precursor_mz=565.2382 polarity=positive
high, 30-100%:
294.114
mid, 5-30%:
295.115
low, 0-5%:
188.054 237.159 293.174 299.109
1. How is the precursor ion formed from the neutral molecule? [2M+Na]+
2. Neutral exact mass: 271.1242
3. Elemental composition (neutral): C13H21NO3S
4. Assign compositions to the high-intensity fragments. 294.114 C13H21NNaO3S+
5. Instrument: Bruker timsTOF Pro 2
6. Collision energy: 20 eV
7. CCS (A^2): 293.4
